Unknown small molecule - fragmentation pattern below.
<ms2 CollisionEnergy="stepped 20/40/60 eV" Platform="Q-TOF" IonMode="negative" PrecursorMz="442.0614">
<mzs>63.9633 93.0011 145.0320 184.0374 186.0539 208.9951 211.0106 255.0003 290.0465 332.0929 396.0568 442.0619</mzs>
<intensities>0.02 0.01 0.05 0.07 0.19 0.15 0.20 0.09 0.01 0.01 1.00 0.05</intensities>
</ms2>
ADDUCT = [M+HCOO]-
FORMULA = C15H18F3NO4S2
GROUPS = aniline nitrogen; sulfonamide; benzene ring; trifluoromethyl
SMILES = O=S1(=O)CCCC(CS(=O)(=O)N2CCc3c2cccc3C(F)(F)F)C1
